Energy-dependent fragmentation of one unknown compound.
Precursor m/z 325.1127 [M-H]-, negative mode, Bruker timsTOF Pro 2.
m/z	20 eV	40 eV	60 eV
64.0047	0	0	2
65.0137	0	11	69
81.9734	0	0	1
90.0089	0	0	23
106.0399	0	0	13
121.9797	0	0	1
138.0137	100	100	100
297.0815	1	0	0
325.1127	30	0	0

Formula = C17H18N4OS
Smiles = Cc1nsc(NC(=O)NC2(c3ccccc3C)CCC2)c1C#N
Name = 1-(4-cyano-3-methyl-1,2-thiazol-5-yl)-3-[1-(2-methylphenyl)cyclobutyl]urea
